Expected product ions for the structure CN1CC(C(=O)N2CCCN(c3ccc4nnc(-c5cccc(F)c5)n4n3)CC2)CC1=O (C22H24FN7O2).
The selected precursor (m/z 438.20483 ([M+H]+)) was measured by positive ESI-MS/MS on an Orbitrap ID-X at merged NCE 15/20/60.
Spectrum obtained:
peak_list:
  438.20446: 100  # C22H25FN7O2+
  367.16768: 28  # C19H20FN6O+
  313.15731: 14  # C16H18FN6+
  98.05975: 9  # C5H8NO+
  44.04939: 8  # C2H6N+
  256.09941: 5  # C13H11FN5+
  215.07277: 4  # C11H8FN4+
  270.11517: 3  # C14H13FN5+
